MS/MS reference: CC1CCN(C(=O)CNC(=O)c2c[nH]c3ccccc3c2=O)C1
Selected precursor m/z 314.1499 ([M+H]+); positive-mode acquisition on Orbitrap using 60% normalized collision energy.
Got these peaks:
[86.0967,107]|[116.0499,52]|[128.0499,23]|[144.0450,71]|[172.0403,52]|[190.0508,1000]
